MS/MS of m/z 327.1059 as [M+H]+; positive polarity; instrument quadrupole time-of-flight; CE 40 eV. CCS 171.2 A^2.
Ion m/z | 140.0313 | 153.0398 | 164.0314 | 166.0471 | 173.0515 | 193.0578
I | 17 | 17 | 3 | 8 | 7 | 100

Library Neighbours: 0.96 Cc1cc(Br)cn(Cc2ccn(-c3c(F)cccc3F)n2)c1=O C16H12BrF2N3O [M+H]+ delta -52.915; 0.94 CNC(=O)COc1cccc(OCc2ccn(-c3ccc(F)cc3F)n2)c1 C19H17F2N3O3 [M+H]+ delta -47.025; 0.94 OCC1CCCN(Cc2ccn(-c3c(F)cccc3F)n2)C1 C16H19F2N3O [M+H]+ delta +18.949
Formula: C17H12F2N4O
Rdbe: 13
Groups: nitrile, benzene ring, pyridine, pyrazole, aryl fluoride
Smiles: Fc1cccc(F)c1-n1ccc(Cn2ccc(C)c(C#N)c2=O)n1
